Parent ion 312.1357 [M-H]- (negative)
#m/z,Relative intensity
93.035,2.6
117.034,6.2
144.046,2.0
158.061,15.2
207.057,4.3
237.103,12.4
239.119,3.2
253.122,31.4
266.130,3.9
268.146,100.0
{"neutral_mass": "313.1426", "formula": "C17H19N3O3", "fragments": "268.146 C16H18N3O-, 266.130 C16H16N3O-, 239.119 C15H15N2O-, 237.103 C15H13N2O-, 158.061 C10H8NO-, 117.034 C8H5O-", "groups": "carboxylic acid; tertiary amine; benzene ring; furan; pyrazole", "smiles": "CCn1cc(CN(C)Cc2c(C(=O)O)oc3ccccc23)cn1", "instrument": "Bruker timsTOF Pro 2", "collision_energy": "stepped 20/40/60 eV", "ccs": "175.5"}
